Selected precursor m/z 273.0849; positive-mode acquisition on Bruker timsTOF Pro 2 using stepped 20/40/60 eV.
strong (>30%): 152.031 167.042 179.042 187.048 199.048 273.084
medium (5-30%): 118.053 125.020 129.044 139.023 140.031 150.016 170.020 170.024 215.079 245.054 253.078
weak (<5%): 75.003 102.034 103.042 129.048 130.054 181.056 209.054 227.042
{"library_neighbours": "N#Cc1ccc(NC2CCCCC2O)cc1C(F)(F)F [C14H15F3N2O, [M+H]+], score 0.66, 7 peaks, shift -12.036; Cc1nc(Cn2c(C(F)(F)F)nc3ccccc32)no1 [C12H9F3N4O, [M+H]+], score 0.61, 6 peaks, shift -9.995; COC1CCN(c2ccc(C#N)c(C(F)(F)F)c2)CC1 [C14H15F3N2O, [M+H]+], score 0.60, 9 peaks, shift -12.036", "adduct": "[M+H]+", "formula": "C12H11F3N2O2", "fragments": "253.078 C12H11F2N2O2+, 215.079 C10H10F3N2+, 199.048 C9H6F3N2+, 187.048 C8H6F3N2+, 152.031 C8H4F2N+, 139.023 C7H3F2N+, 129.044 C8H5N2+, 118.053 C7H6N2+", "groups": "amide, nitrile, benzene ring, trifluoromethyl", "name": "N-[4-cyano-3-(trifluoromethyl)phenyl]-2-ethoxyacetamide", "smiles": "CCOCC(=O)Nc1ccc(C#N)c(C(F)(F)F)c1"}
